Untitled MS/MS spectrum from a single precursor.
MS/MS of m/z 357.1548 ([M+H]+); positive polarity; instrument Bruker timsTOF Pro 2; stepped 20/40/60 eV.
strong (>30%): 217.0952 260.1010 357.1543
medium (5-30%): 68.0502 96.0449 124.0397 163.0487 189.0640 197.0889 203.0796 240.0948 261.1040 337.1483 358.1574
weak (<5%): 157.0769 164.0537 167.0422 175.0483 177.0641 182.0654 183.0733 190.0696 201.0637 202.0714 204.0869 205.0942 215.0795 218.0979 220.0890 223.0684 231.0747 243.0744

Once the [M+H]+ adduct is accounted for, M = 357.1548 - 1.0073 = 356.1475 Da.
10 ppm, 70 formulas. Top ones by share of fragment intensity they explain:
C12H21N8O3P +0.3 ppm, 90%
C11H17FN10O3 +1.7 ppm, 90%
C17H23F2N2O2P +2.8 ppm, 95%
C16H19F3N4O2 +4.2 ppm, 95%
C14H16N10O2 +4.9 ppm, 90%
Result: C16H19F3N4O2 (+4.2 ppm, RDBE 8). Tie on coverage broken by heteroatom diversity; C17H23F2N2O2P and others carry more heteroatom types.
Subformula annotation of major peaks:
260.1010 C11H13F3N3O+, loss of C5H7NO
217.0952 C10H12F3N2+, loss of C6H8N2O2
203.0796 C9H10F3N2+, loss of C7H10N2O2
197.0889 C10H11F2N2+, loss of C6H9FN2O2
163.0487 C6H6F3N2+, loss of C10H14N2O2
124.0397 C6H6NO2+, loss of C10H14F3N3
96.0449 C5H6NO+, loss of C11H14F3N3O
The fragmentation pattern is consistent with Cc1nc(C)c(C(=O)N2CCCC(c3nc(C(F)(F)F)cn3C)C2)o1, formula C16H19F3N4O2.
